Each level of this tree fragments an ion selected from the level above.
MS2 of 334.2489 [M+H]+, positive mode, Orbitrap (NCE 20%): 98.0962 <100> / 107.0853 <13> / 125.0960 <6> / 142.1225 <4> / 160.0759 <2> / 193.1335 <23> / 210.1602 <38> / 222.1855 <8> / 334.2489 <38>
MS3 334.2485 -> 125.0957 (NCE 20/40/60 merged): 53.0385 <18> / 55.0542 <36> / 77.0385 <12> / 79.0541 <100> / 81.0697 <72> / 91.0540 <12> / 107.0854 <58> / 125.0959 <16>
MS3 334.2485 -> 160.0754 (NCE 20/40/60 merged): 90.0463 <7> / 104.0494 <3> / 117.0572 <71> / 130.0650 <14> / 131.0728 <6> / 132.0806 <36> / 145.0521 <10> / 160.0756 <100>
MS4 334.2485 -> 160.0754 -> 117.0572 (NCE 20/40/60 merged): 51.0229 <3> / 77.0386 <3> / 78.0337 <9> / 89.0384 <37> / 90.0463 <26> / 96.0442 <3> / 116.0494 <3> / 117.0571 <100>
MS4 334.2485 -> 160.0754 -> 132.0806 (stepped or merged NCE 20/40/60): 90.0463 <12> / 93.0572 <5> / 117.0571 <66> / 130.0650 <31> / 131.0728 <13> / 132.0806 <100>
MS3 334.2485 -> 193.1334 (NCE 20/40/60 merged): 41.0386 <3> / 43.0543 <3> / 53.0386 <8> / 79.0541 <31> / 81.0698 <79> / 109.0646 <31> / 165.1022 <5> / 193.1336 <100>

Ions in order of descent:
C19H32N3O2+ -(C11H19N3O)-> C8H13O+
C19H32N3O2+ -(C9H22N2O)-> C10H10NO+ -(C2H3O)-> C8H7N+
C19H32N3O2+ -(C9H22N2O)-> C10H10NO+ -(CO)-> C9H10N+
C19H32N3O2+ -(C8H15NO)-> C11H17N2O+
{"formula": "C19H31N3O2", "smiles": "CC(C)c1noc(C2(NC(=O)CCC3CCCC3)CCCCC2)n1"}
